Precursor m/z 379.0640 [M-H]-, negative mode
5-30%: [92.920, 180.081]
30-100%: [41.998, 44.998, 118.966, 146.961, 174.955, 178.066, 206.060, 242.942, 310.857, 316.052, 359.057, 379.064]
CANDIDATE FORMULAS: C11H14F2N6O5S (-0.4 ppm), C21H14ClFN2O2 (-4.0 ppm), C11H17ClF4N4O2S (+4.2 ppm); 95 CHNOPSFCl formulas within 5 ppm
FORMULA: C21H14ClFN2O2
FRAGMENTS: 206.060 C14H8NO-, 178.066 C13H8N-, 41.998 CNO-
DIAGNOSTIC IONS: 41.998 = cyanate
CLASS: Fluorenes
GROUPS: amide; imide; urea; benzene ring; aryl fluoride; aryl chloride
SMILES: N(C(=O)NC(=O)c1c(F)cccc1Cl)C1c2ccccc2-c2ccccc21
INSTRUMENT: Orbitrap ID-X, MSn scans merged into one pseudo-MS2
COLLISION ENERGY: stepped or merged NCE 15/20/40/60
